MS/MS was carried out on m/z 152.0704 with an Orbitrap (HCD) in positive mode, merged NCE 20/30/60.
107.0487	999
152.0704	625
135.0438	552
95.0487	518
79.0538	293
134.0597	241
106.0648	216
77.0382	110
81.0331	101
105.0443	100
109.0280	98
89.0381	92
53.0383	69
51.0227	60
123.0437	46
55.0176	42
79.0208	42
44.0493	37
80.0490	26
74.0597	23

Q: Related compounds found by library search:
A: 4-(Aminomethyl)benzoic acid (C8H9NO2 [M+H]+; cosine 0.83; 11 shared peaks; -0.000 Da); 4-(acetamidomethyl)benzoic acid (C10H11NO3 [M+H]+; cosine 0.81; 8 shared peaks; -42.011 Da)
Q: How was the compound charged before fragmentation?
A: [M+H-H2O]+
Q: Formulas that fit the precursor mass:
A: C6H13F2NS (+0.1 ppm), C8H11NO3 (-1.2 ppm)
Q: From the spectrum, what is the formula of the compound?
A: C8H11NO3
Q: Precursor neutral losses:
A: H3N (ammonia) to 135.0438, H2O (water) to 134.0597
Q: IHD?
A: 4
Q: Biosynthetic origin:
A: Alkaloids > Tyrosine alkaloids > Phenylethylamines
Q: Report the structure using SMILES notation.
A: NCC(O)c1ccc(O)c(O)c1
Q: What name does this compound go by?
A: norepinephrine
